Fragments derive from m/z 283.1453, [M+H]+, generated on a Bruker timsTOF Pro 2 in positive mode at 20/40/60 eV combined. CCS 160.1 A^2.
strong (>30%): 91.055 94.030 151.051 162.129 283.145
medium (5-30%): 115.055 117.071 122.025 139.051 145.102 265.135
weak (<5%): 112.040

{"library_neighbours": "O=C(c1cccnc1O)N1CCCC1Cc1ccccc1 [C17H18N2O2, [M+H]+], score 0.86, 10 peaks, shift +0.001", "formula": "C17H18N2O2", "diagnostic_ions": "91.055 = benzyl/tropylium", "groups": "amide, benzene ring, pyridine, pyrrolidine", "smiles": "O=C(c1ncccc1O)N1CCCC1Cc1ccccc1"}
